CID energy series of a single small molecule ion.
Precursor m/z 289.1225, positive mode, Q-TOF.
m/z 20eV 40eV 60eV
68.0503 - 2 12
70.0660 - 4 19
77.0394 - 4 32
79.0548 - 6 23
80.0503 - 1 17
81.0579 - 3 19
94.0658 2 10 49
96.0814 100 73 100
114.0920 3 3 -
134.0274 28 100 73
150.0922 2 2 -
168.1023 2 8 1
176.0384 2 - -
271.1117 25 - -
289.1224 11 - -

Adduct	[M+H]+
Fragments	271.1117 C12H19N2O3S+; 134.0274 C4H8NO2S+; 96.0814 C6H10N+; 94.0658 C6H8N+; 81.0579 C5H7N+; 80.0503 C5H6N+; 79.0548 C6H7+; 77.0394 C6H5+
Formula	C12H20N2O4S
Smiles	O=C(CCN1CCCS1(=O)=O)N1CC(O)C2(CC2)C1
